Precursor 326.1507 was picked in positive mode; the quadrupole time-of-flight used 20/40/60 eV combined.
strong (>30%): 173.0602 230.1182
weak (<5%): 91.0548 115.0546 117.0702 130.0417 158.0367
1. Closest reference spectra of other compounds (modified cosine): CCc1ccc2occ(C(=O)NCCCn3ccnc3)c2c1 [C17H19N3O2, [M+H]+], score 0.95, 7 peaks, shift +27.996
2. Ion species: [M+H]+
3. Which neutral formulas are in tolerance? C18H19N3O3 (+2.4 ppm), C10H24ClN7OS (-5.3 ppm), C15H20F5NO (-9.5 ppm); 39 CHNOPSFCl formulas within 10 ppm
4. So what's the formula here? C18H19N3O3
5. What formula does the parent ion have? C18H20N3O3+
6. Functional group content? amide; benzene ring; furan; pyrimidine
7. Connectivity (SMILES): CCc1ccc2occ(C(=O)NCCCn3cccnc3=O)c2c1
